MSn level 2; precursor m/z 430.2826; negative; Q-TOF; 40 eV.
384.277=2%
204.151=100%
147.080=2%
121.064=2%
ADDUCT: [M+HCOO]-
CANDIDATE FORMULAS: C22H35N5O (+0.6 ppm), C20H40N3O2P (-3.7 ppm), C21H39NO5 (+4.1 ppm), C21H40ClN3O (-4.1 ppm), C16H37F2N5O3 (-5.3 ppm); 12 CHNOPSFCl formulas within 10 ppm
FORMULA: C22H35N5O
FRAGMENTS: 204.151 C12H18N3-
RDBE: 8
SMILES: Cc1cc(NC(=O)NC2CCN(C3CCC3)CC2)cnc1N1CCCCC1C
